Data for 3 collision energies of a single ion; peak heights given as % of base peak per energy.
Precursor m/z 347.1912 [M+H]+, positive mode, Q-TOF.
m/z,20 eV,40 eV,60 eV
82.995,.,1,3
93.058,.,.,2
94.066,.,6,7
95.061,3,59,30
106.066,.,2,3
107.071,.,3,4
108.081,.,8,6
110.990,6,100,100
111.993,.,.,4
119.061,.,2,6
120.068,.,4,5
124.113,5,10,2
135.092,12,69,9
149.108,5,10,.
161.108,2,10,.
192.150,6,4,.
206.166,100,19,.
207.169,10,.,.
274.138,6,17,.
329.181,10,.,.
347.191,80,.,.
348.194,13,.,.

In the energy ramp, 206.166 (C12H20N3+) starts as the base peak and 110.990 (C5H3OS+) ends as it.
formula: C18H26N4OS
smiles: CCN1CCCC(CN(C)C(=O)c2cccs2)C1c1cnn(C)c1
